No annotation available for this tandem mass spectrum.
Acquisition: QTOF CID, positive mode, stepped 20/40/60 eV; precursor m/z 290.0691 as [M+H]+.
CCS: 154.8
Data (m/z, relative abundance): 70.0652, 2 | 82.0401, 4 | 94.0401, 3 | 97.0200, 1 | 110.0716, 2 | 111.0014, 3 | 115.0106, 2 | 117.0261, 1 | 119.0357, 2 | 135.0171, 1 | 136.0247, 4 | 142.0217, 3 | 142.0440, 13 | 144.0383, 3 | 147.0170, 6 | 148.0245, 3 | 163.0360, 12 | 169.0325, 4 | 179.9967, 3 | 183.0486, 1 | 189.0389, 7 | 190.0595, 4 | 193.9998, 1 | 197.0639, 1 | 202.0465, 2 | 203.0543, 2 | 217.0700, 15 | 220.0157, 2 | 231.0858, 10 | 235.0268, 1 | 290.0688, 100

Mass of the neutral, [M+H]+ basis: 290.0691 - 1.0073 = 289.0618 Da
43 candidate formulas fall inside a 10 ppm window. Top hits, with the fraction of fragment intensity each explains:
C10H10F3N5S +3.2 ppm, 97%
C12H8F5N3 -7.0 ppm, 48%
C7H14F2N3O5P -7.2 ppm, 60%
The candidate C10H10F3N5S wins on explained fragment intensity; error +3.2 ppm, RDBE 7.
Main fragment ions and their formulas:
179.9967 C5H3F3N2S+, loss of C5H8N3
147.0170 C5H2F3N2+, loss of C5H9N3S
142.0440 C5H8N3S+, loss of C5H3F3N2
111.0014 C4H3N2S+, loss of C6H8F3N3
82.0401 C3H4N3+, loss of C7H7F3N2S
Conclusion: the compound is S(c1nccc(C(F)(F)F)n1)c1nnc(CC)n1C, formula C10H10F3N5S.
